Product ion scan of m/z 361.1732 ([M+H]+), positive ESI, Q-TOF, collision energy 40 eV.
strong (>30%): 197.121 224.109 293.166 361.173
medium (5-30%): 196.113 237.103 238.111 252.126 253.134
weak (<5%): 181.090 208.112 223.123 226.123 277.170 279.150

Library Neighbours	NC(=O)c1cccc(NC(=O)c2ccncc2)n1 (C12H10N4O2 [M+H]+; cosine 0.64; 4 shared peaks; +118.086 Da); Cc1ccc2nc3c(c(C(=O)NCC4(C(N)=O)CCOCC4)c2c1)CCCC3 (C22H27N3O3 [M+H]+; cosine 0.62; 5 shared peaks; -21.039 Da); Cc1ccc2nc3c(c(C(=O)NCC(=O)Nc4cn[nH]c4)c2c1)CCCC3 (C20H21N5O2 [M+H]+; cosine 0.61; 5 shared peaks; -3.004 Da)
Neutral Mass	360.1649
Formula	C20H22F2N2O2
Precursor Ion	C20H23F2N2O2+
Groups	amide; benzene ring; pyridine; pyrrolidine
Smiles	Cc1cc(C)c2c(C(=O)N3CCC(OC(F)F)C3)cc(C3CC3)nc2c1
Name	2-cyclopropyl-4-[(3S)-3-(difluoromethoxy)pyrrolidine-1-carbonyl]-5,7-dimethylquinoline
